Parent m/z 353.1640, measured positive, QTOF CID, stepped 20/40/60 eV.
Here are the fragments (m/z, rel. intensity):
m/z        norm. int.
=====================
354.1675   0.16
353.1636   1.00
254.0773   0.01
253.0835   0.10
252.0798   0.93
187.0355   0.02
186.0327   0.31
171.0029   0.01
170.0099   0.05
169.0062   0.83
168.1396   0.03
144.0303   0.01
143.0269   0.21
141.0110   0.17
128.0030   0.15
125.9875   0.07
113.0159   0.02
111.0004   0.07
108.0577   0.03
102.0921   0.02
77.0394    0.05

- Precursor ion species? [M+H]+
- Which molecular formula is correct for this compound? C18H25ClN2O3
- Output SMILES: COc1cc(C(=O)NC2CCCC2N2CCC(OC)C2)ccc1Cl
